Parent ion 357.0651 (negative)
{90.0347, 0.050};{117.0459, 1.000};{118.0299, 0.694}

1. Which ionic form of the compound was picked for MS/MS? [M-H]-
2. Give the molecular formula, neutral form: C18H15ClN2O4
3. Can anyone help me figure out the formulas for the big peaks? 118.0299 C7H4NO-, 90.0347 C6H4N-
4. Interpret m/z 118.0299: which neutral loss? C11H10ClNO3
5. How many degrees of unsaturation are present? 12
6. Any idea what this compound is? 3-(2-chlorophenyl)-3-[2-(4-cyanophenoxy)acetamido]propanoic acid
7. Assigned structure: N#Cc1ccc(OCC(=O)NC(CC(=O)O)c2ccccc2Cl)cc1
8. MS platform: Bruker timsTOF Pro 2
9. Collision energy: 60 eV
10. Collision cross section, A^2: 184.0
